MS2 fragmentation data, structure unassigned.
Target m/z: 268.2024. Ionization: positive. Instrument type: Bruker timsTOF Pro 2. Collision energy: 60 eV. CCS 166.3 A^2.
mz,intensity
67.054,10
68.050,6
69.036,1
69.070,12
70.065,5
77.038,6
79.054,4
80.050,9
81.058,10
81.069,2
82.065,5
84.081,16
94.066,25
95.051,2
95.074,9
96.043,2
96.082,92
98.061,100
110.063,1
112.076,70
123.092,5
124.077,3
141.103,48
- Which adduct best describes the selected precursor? [M+H]+
- Determine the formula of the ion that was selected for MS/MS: C14H26N3O2+
- Formula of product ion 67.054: C5H7+
- what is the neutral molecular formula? C14H25N3O2
- Give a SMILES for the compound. C(C)N(CC(=C)C)C(=O)CN1CCC(C(N)=O)CC1
